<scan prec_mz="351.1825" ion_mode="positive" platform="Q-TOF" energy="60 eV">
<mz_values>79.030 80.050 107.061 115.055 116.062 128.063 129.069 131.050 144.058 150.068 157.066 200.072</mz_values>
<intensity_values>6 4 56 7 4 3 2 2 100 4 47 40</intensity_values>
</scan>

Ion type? [M+H]+
So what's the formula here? C20H22N4O2
Compound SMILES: O=C(NCCc1cnccn1)N1CCC2(C=Cc3ccccc3O2)CC1
Proposed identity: N-[2-(pyrazin-2-yl)ethyl]spiro[chromene-2,4'-piperidine]-1'-carboxamide
